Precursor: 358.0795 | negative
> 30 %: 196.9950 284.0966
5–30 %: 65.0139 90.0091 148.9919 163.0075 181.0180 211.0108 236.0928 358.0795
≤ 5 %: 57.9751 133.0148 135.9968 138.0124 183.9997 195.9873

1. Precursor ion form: [M-H]-
2. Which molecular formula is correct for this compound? C16H17N5OS2
3. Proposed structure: CSc1nc(N)nc(SCC(=O)Nc2c(C)cccc2C)c1C#N
4. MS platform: Orbitrap ID-X
5. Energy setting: NCE 20/30/60 merged
